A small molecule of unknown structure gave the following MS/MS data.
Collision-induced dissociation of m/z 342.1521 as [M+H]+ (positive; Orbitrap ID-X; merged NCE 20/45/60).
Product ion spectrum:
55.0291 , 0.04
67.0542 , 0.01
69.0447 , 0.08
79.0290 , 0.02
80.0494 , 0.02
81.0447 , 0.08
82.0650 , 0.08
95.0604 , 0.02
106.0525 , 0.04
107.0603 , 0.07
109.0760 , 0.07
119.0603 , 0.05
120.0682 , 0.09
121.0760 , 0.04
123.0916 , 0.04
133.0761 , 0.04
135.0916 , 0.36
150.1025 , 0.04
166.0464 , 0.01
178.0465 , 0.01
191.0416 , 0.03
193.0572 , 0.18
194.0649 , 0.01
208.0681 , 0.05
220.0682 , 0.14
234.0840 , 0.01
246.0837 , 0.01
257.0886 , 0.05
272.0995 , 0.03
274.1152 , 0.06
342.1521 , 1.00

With [M+H]+ as the ion type, we get M = 342.1521 - 1.0073 = 341.1448.
21 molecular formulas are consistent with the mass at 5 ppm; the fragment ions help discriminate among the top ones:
C12H19N7O5 +0.2 ppm, 98%
C11H25FN5O2PS -0.7 ppm, 93%
C18H17F2N5 -1.1 ppm, 100%
C13H23N7S2 -2.4 ppm, 99%
Fragment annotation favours C18H17F2N5, with a -1.1 ppm error and RDBE of 12.
Going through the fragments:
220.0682 C11H8F2N3+, loss of C7H10N2
193.0572 C10H7F2N2+, loss of C8H11N3
135.0916 C8H11N2+, loss of C10H7F2N3
107.0603 C6H7N2+, loss of C12H11F2N3
82.0650 C5H8N+, loss of C13H10F2N4
81.0447 C4H5N2+, loss of C14H13F2N3
69.0447 C3H5N2+, loss of C15H13F2N3
Structure: Fc1cccc(F)c1-c1ccc(N2CCC(c3ncc[nH]3)CC2)nn1 (C18H17F2N5).
